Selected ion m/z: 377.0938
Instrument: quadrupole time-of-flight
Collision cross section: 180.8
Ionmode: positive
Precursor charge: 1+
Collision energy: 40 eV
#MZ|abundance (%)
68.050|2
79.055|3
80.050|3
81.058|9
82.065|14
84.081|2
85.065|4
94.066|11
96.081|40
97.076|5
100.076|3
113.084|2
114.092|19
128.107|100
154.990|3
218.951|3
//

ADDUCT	[M+H]+
PRECURSOR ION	C15H22ClN2O5S+
FORMULA	C15H21ClN2O5S
RDBE	6
SMILES	COC1CC(CN(C)S(=O)(=O)c2ccc(C(=O)O)cc2Cl)N(C)C1
